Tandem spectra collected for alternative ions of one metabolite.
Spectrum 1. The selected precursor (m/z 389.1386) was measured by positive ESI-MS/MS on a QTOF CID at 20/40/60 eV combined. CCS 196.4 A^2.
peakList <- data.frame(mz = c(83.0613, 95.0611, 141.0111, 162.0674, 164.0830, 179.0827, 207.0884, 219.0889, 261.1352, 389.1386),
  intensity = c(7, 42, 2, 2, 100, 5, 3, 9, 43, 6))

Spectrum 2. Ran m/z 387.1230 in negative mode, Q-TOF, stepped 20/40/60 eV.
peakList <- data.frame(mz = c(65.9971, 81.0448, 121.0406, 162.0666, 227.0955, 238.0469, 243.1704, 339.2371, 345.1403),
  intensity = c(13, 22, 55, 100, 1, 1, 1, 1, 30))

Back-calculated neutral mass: 388.1313 from 389.1386 as [M+H]+; 388.1303 from 387.1230 as [M-H]-.
1. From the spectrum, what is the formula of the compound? C19H21ClN4O3
2. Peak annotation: from the [M-H]- precursor, 162.0666 C8H8N3O-, 121.0406 C6H5N2O-, 81.0448 C4H5N2-, 65.9971 C3NO-
3. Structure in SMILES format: Cc1cnn(Cc2cc(C(=O)NCC(CC)Oc3ccccc3Cl)no2)c1
